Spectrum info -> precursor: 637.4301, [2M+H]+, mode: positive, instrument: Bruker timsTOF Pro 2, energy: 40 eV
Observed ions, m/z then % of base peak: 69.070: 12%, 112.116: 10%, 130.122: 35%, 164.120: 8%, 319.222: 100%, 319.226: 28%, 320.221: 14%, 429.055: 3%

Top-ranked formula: C16H28F2N2O2. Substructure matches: urea. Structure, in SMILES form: CC1CC(CNC(=O)NC(C)C2CCC(F)(F)CC2)C(C)O1.
